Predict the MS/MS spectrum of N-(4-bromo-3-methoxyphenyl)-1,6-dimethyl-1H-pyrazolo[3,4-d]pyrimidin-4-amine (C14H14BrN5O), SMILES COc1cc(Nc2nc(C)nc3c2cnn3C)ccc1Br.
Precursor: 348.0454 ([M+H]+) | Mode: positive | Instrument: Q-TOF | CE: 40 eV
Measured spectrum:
348.0454 374
333.0226 319
332.0136 159
268.1199 999
254.1045 516
239.1169 137
226.1097 860
147.0673 182
Collision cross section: 175.6
